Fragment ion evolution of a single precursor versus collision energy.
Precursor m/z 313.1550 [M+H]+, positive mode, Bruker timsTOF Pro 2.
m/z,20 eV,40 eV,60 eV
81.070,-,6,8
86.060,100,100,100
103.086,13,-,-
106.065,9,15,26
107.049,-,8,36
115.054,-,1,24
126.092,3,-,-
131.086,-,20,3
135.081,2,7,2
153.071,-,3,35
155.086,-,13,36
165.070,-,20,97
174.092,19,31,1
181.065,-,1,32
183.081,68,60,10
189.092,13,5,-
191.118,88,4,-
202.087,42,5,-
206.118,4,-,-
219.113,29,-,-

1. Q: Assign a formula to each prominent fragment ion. 219.113 C12H15N2O2+, 202.087 C12H12NO2+, 191.118 C11H15N2O+, 189.092 C12H13O2+, 183.081 C13H11O+, 181.065 C13H9O+, 174.092 C11H12NO+, 165.070 C13H9+
2. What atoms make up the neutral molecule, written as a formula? C18H20N2O3
3. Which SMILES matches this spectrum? NC(=O)CCCNC(=O)C(Oc1ccccc1)c1ccccc1
